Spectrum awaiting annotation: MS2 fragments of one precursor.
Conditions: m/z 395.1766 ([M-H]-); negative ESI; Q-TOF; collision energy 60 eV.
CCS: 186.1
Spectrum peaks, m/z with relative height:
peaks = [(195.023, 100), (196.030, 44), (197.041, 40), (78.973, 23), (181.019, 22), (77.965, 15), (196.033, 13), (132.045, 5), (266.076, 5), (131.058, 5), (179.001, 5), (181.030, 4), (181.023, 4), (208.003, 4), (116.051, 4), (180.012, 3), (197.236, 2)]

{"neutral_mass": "396.1831", "fragments": "196.030 C8H8N2O2S-, 195.023 C8H7N2O2S-, 116.051 C8H6N-, 78.973 HNO2S-, 77.965 NO2S-", "formula": "C18H28N4O4S", "smiles": "CC1CN(CC(=O)N2CCc3cc(S(N)(=O)=O)ccc32)CC(C)N1CCO", "name": "1-{2-[(3R,5S)-4-(2-hydroxyethyl)-3,5-dimethylpiperazin-1-yl]acetyl}-2,3-dihydro-1H-indole-5-sulfonamide"}
